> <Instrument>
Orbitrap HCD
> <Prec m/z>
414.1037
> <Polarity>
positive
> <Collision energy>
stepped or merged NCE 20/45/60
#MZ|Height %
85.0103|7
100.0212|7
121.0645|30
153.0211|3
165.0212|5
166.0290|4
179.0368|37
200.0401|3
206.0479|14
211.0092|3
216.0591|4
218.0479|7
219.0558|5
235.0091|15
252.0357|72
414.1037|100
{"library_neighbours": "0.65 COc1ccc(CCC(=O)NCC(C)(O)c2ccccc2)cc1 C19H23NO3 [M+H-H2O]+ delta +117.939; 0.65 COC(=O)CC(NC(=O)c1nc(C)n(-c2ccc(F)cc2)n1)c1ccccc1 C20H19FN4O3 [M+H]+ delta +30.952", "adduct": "[M+H]+", "candidate_formulas": "C21H20ClN3O2S (-0.1 ppm), C13H16ClN9O5 (+0.3 ppm), C14H23Cl2FN5O2P (+3.3 ppm), C14H17ClFN9OS (+3.6 ppm), C17H13F2N9S (-4.5 ppm); 109 CHNOPSFCl formulas within 5 ppm", "formula": "C21H20ClN3O2S", "precursor_ion": "C21H21ClN3O2S+", "fragments": "252.0357 C11H11ClN3S+; 235.0091 C11H8ClN2S+; 218.0479 C11H9ClN3+; 206.0479 C10H9ClN3+; 121.0645 C8H9O+", "diagnostic_ions": "121.0645 = methoxybenzyl", "smiles": "COc1ccc(CCC(=O)Nc2c3c(nn2-c2ccc(Cl)cc2)CSC3)cc1"}
